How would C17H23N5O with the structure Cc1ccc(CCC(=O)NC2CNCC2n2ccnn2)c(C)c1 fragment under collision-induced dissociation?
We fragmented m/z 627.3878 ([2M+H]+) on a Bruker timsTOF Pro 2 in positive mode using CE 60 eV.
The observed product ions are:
strong (>30%): 154.1094 [C6H12N5+] 314.1979 [C17H24N5O+] 119.0861 [C9H11+]
medium (5-30%): 126.1039 85.0767 [C4H9N2+] 137.0835 [C6H9N4+] 111.0665 [C4H7N4+] 68.0503 [C4H6N+] 83.0610 [C4H7N2+] 245.1673 [C15H21N2O+] 286.1902 161.0976 [C11H13O+]
